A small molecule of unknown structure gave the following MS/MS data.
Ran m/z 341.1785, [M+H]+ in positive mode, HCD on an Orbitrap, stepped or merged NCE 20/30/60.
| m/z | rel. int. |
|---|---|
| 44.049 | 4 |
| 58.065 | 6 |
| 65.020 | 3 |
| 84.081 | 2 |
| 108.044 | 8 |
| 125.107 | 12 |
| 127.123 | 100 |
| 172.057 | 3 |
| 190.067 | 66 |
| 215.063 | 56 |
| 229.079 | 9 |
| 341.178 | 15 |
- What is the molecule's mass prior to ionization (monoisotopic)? 340.1711
- Which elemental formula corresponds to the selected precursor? C16H23F2N4O2+
- Peak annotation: 229.079 C10H11F2N2O2+; 215.063 C9H9F2N2O2+; 172.057 C8H8F2NO+; 127.123 C7H15N2+; 125.107 C7H13N2+; 108.044 C6H6NO+; 58.065 C3H8N+; 44.049 C2H6N+
- What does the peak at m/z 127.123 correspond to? C7H15N2+
- Loss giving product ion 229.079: C6H12N2
- Anyone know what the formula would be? C16H22F2N4O2
- Rings/DBs: 7
- Functional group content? tertiary amine, urea, pyridine, pyrrolidine
- What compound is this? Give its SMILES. CN1CC2CN(C(=O)NCc3cc(OCC(F)F)ccn3)CC2C1
